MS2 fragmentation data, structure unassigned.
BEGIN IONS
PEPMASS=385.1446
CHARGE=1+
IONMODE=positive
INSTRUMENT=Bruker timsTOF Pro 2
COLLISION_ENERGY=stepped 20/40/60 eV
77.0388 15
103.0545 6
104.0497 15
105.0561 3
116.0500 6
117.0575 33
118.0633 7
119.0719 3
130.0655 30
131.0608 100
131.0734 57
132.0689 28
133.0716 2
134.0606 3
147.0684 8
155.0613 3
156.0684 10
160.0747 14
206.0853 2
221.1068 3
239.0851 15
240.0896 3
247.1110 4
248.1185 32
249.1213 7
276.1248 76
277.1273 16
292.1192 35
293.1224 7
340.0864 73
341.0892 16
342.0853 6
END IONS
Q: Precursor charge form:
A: [M+H]+
Q: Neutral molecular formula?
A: C18H20N6O2S
Q: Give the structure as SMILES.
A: c12ccc(S(=O)(=O)N(C)C)cc1CCN2Cc1nnnn1-c1ccccc1
